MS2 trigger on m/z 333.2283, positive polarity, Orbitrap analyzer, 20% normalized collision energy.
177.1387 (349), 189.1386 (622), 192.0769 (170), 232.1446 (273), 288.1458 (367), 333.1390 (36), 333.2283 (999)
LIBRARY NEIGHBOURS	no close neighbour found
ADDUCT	[M+H]+
NEUTRAL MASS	332.2212
FORMULA	C18H28N4O2
FRAGMENTS	232.1446 C13H18N3O+, 189.1386 C12H17N2+, 177.1387 C11H17N2+
SMILES	C1CC(O)CCN1C(=O)NCc1ccc(N2CCC(C)CC2)nc1
